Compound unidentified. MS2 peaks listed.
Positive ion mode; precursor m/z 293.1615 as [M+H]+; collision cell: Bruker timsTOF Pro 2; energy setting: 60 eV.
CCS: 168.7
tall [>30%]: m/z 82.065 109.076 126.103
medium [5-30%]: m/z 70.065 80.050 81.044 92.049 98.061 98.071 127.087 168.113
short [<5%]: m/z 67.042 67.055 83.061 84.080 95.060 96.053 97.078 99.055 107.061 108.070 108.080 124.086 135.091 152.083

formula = C14H20N4O3
groups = amide; lactam; piperidine
smiles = o1nc(C2CCN(C(=O)C3CC(=O)N(C)C3)CC2)nc1C
name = 1-methyl-4-[4-(5-methyl-1,2,4-oxadiazol-3-yl)piperidine-1-carbonyl]pyrrolidin-2-one
